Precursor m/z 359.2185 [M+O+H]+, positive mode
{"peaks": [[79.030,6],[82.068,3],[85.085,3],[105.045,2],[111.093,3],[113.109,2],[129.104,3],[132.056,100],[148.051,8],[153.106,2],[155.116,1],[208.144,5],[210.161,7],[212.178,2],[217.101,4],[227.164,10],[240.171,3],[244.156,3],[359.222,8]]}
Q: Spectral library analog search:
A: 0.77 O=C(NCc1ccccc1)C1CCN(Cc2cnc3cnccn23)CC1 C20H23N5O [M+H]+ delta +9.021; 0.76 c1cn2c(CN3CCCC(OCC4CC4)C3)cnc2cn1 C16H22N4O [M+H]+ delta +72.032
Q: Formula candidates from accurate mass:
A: C18H26N6O (-1.5 ppm), C10H28ClFN10 (-2.3 ppm), C17H30N2O5 (+2.4 ppm), C11H31N6O4P (+5.5 ppm), C20H32F2S (-8.7 ppm); 27 CHNOPSFCl formulas within 10 ppm
Q: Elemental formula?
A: C18H26N6O
Q: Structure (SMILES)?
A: C1CCN(C(=O)CN2CCCN(Cc3cnc4cnccn34)CC2)C1
Q: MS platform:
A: Bruker timsTOF Pro 2
Q: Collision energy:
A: stepped 20/40/60 eV
Q: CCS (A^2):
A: 189.0
